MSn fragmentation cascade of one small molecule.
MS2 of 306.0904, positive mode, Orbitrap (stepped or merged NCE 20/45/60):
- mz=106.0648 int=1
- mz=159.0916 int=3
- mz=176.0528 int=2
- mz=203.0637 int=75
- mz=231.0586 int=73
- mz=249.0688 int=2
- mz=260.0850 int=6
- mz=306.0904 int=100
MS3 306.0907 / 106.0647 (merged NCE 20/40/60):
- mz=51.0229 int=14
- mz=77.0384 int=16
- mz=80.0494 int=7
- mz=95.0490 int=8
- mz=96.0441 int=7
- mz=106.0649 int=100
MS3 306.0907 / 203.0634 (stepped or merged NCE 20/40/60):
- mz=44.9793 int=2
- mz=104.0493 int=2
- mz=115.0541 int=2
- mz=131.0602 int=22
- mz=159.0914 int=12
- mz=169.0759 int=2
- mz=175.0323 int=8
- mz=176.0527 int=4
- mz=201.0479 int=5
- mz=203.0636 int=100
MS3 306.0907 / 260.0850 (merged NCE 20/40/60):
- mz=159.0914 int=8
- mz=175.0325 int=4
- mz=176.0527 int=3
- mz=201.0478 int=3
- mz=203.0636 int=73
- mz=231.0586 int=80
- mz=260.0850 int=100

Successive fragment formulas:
C14H16N3O3S+, minus C3H5NO3 gives C11H11N2S+
C14H16N3O3S+, minus CH2O2 gives C13H14N3OS+
{"adduct": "[M+H]+", "formula": "C14H15N3O3S", "smiles": "Nc1c(C(=O)NCC(=O)O)sc2nc3c(cc12)CCCC3"}
